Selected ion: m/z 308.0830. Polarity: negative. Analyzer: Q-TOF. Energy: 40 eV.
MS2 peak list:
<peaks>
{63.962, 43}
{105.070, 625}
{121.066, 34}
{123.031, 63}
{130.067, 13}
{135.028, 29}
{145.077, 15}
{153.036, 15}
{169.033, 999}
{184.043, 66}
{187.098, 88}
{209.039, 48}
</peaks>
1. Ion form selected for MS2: [M-H]-
2. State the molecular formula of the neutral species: C12H15N5O3S
3. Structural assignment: CNC(=O)c1nn[nH]c1NS(=O)(=O)c1ccc(C)cc1C
